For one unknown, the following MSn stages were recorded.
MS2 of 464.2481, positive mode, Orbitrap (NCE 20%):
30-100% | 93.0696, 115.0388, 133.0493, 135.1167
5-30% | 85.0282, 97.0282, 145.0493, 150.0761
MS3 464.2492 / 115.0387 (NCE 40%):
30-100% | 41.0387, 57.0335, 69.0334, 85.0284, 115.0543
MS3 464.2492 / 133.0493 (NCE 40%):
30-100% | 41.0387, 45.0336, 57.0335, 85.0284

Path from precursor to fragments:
C21H38NO10+, minus C16H31NO7 gives C5H7O3+
C21H38NO10+, minus C16H29NO6 gives C5H9O4+
{"adduct": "[M+NH4]+", "formula": "C21H34O10", "smiles": "CC1(C)C2CC=C(COC3OC(COC4OCC(O)(CO)C4O)C(O)C(O)C3O)C1C2"}
